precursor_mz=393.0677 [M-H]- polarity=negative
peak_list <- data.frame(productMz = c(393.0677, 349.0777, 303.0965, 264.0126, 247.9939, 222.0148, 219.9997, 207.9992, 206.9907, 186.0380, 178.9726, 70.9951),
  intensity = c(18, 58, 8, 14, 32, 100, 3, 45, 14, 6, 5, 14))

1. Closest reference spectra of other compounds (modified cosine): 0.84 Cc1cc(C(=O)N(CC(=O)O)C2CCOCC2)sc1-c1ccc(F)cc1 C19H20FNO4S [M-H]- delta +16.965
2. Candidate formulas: C18H19ClN2O4S (-1.1 ppm), C12H19F4N2O4PS (+2.7 ppm), C17H16F2N4OS2 (+4.1 ppm), C21H18ClF3S (-5.1 ppm), C12H19Cl2F3N4O3 (-9.3 ppm); 212 CHNOPSFCl formulas within 10 ppm
3. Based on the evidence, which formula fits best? C18H19ClN2O4S
4. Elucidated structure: Clc1cccc(-c2nc(C)c(C(=O)N(CC(=O)O)C3CCOCC3)s2)c1
5. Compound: 2-{1-[2-(3-chlorophenyl)-4-methyl-1,3-thiazol-5-yl]-N-(oxan-4-yl)formamido}acetic acid
6. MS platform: Bruker timsTOF Pro 2
7. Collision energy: stepped 20/40/60 eV
8. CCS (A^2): 199.4
